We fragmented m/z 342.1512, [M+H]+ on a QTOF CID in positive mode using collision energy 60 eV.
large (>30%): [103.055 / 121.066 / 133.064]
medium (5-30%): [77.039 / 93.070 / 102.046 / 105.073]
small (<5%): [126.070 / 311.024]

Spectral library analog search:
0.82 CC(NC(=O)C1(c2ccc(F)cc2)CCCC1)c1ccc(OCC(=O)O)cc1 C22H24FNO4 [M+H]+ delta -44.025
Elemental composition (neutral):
C17H21F2NO4
Which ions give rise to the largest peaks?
133.064 C9H9O+; 102.046 C8H6+; 77.039 C6H5+
Which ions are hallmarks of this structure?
77.039 = phenyl
Top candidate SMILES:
CC(NC(=O)C1CCC(F)(F)CC1)c1ccc(OCC(=O)O)cc1
